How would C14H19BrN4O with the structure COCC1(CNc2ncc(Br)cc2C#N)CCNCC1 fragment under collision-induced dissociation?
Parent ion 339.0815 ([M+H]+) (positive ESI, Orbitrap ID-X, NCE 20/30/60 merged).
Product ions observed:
42.0339 71
44.0495 48
45.0335 26
55.0542 47
56.0495 39
68.0494 38
79.0541 40
81.0698 70
82.0651 106
110.0964 192
142.1226 999
173.9552 29
182.9555 82
209.9665 284
307.0556 334
339.0814 327
